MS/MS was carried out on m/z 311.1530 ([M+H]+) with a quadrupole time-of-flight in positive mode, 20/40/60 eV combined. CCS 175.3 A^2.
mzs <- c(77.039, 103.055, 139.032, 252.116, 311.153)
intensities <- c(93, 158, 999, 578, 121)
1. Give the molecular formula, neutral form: C16H23ClN2O2
2. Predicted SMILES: c1cc(C)c(Cl)cc1CNC(CC(N)=O)C1CCOCC1
